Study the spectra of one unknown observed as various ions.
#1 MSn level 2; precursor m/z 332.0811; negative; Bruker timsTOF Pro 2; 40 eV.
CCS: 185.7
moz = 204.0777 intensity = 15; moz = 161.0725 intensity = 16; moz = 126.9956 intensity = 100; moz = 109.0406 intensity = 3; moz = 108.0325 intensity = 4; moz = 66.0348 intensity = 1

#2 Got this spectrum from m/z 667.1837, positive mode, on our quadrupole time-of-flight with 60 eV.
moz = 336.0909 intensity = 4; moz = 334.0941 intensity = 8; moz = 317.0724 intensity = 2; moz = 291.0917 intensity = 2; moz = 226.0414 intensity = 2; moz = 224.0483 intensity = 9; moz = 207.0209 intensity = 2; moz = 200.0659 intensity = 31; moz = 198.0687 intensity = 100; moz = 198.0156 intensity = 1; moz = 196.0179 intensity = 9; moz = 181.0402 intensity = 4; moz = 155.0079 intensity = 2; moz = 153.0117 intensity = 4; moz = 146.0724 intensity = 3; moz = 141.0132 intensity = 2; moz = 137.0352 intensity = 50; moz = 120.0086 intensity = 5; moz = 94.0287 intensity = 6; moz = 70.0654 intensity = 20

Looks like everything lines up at 333.0884 from 332.0811 as [M-H]-; 333.0882 from 667.1837 as [2M+H]+ neutral.
Q: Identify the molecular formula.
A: C16H16ClN3O3
Q: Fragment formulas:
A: from the [M-H]- precursor, 204.0777 C10H10N3O2-; 161.0725 C9H9N2O-; 126.9956 C6H4ClO-
Q: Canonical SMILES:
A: NC(=O)c1c[nH]c(C(=O)N2CCC(Oc3cccc(Cl)c3)C2)c1
